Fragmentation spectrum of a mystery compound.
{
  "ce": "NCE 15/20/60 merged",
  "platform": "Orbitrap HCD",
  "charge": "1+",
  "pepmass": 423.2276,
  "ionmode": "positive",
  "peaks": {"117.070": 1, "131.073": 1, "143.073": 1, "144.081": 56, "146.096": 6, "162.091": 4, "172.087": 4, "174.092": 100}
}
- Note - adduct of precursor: [M+H]+
- Proposed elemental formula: C25H30N2O4
- Class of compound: Organoheterocyclic compounds > Piperidines > Phenylpiperidines
- Connectivity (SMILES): CCOC1CCN(Cc2c(OC)cc(C)c3[nH]ccc23)C(c2ccc(C(=O)O)cc2)C1
- Compound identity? Iptacopan
